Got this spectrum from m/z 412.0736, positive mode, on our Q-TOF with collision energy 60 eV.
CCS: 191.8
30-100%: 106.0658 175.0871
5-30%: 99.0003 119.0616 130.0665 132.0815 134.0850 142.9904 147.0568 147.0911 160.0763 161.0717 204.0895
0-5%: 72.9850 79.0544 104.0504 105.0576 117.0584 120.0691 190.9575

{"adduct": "[M+NH4]+", "neutral_mass": "394.0390", "candidate_formulas": "C17H15ClN2O5S (+1.9 ppm), C14H13ClF6O4 (-2.2 ppm), C16H15N2O6PS (+2.4 ppm), C15H17ClF2N2O2S2 (+2.5 ppm); 233 CHNOPSFCl formulas within 10 ppm", "formula": "C17H15ClN2O5S", "smiles": "O=C1CCC(=O)N1Cc1ccc(NS(=O)(=O)c2cccc(Cl)c2O)cc1", "name": "3-chloro-N-{4-[(2,5-dioxopyrrolidin-1-yl)methyl]phenyl}-2-hydroxybenzene-1-sulfonamide"}
